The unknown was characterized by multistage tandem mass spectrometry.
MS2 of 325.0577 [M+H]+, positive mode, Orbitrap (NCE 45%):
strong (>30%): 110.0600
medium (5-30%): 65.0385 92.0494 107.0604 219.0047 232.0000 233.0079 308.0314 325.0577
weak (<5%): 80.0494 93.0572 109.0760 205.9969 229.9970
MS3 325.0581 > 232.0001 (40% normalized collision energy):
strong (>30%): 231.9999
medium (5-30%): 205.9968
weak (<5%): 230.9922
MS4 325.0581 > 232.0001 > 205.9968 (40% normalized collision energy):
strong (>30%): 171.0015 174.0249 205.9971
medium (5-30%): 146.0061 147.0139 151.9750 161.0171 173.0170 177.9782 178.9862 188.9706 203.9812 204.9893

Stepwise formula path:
C16H13N4S2+ -(C6H7N)-> C10H6N3S2+ -(CN)-> C9H6N2S2+
Q: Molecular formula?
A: C16H12N4S2
Q: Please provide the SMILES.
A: c1ccc(CNc2ncnc3scc(-c4cccs4)c23)nc1
